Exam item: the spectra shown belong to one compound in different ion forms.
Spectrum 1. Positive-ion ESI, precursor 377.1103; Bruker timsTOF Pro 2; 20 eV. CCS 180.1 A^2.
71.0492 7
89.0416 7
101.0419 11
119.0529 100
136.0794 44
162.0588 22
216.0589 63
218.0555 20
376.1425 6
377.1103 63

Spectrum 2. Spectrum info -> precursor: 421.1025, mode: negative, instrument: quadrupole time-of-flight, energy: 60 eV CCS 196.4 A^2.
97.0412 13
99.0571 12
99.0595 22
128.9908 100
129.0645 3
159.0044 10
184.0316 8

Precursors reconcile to 376.1030 from 377.1103 as [M+H]+, 376.1043 from 421.1025 as [M+HCOO]-.
{"formula": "C16H22ClFN2O3S", "fragments": "from the [M+H]+ precursor, 216.0589 C10H12ClFNO+, 162.0588 C6H12NO2S+, 136.0794 C5H14NOS+, 119.0529 C5H11OS+, 101.0419 C5H9S+", "smiles": "CSCC(CCO)NC(=O)NC1CCOC1c1ccc(Cl)c(F)c1"}
